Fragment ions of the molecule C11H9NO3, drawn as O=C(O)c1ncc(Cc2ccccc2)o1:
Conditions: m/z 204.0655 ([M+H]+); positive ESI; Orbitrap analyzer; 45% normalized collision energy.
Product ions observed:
91.054  100% (C7H7+)
103.054  29%
115.054  9%
116.049  10%
117.057  7%
130.065  31% (C9H8N+)
131.049  11%
132.081  2% (C9H10N+)
158.060  12% (C10H8NO+)
204.066  5% (C11H10NO3+)
